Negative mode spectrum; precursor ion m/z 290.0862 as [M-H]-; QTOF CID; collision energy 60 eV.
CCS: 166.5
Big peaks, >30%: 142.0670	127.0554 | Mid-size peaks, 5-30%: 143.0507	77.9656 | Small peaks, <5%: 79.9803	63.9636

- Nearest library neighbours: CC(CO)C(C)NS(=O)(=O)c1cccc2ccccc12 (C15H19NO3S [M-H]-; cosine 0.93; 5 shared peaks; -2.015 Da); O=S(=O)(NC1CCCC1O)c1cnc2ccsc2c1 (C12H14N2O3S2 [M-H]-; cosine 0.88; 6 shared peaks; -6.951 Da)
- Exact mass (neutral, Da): 291.0929
- Possible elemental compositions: C13H11F2N5O (+1.1 ppm), C15H15ClFN3 (-1.3 ppm), C15H17NO3S (+1.9 ppm), C10H18ClN5OS (+4.9 ppm); 30 CHNOPSFCl formulas within 10 ppm
- Determine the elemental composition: C15H17NO3S
- Which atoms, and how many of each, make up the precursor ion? C15H16NO3S-
- Write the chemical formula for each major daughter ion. 127.0554 C10H7-, 77.9656 NO2S-, 63.9636 O2S-
- Product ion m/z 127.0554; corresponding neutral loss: C5H9NO3S
- Hydrogen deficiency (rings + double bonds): 8
- Which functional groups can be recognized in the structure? alcohol; sulfonamide; benzene ring
- Identify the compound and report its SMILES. O=S(=O)(NCC1(O)CCC1)c1cccc2ccccc12
